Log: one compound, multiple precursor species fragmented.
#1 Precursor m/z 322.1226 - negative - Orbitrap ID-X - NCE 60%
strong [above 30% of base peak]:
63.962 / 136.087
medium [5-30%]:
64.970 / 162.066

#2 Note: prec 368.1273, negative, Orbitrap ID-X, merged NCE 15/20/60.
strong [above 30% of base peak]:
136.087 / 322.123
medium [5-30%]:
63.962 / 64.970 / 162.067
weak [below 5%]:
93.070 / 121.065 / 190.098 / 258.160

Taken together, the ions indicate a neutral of 323.1299 from 322.1226 as [M-H]-; 323.1291 from 368.1273 as [M+HCOO]-.
So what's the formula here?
C15H21N3O3S
Write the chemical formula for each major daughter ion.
from the [M+HCOO]- precursor, 322.123 C15H20N3O3S-; 162.067 C8H8N3O-; 136.087 C7H10N3-; 64.970 HO2S-; 63.962 O2S-
SMILES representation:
Cc1c(NC(=O)C2CC23CCS(=O)(=O)CC3)n[nH]c1C1CC1
